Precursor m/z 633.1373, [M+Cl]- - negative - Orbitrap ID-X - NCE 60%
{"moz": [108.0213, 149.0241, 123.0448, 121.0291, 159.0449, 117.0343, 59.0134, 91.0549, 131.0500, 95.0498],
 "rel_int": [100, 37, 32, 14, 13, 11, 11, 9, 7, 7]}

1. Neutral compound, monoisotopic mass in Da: 598.1686
2. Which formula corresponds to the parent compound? C30H30O13
3. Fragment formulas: 149.0241 C8H5O3-; 123.0448 C7H7O2-; 108.0213 C6H4O2-
4. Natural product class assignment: Shikimates and Phenylpropanoids / Phenylethanoids (C6-C2)
5. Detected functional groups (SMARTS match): ester, ketone, alcohol, glycoside, benzene ring
6. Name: Jacaglabroside b
7. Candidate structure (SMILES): O=C1C=CC(O)(CC(=O)OCC2OC(OC(=O)CC3(O)C=CC(=O)C=C3)C(OC(=O)Cc3ccccc3)C(O)C2O)C=C1
8. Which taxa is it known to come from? Jacaranda glabra
